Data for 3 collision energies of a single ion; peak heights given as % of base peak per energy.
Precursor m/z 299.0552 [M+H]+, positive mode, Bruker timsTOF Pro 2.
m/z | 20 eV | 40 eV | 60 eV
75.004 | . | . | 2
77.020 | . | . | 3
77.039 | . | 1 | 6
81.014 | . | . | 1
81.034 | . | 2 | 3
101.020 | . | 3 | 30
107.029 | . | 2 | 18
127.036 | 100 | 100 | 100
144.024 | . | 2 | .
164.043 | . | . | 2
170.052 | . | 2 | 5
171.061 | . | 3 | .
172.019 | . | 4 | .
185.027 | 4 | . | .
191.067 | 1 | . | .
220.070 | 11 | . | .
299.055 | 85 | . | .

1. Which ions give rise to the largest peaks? 220.070 C13H10F2O+, 127.036 C7H5F2+, 107.029 C7H4F+
2. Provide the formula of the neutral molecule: C14H12F2O3S
3. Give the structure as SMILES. CS(=O)(=O)c1ccc(OCc2cccc(F)c2F)cc1
4. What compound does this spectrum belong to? 1,2-difluoro-3-[(4-methanesulfonylphenoxy)methyl]benzene
